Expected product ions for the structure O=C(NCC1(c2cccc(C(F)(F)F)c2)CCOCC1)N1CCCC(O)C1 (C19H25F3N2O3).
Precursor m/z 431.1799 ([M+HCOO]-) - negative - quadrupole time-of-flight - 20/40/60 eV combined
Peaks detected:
strong (>30%): 229.0844 [C12H12F3O-] 385.1739 [C19H24F3N2O3-]
medium (5-30%): 431.1789
weak (<5%): 155.0825 [C7H11N2O2-] 179.0684 209.0780 [C12H11F2O-] 227.0686 [C12H10F3O-]
CCS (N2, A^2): 193.5
